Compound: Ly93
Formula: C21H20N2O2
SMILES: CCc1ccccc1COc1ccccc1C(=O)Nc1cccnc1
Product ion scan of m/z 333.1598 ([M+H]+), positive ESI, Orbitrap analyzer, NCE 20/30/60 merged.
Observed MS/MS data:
94.0524 39
119.0854 22
121.0285 20
121.0395 79
213.0663 29
213.1389 16
214.0740 100
333.1602 26
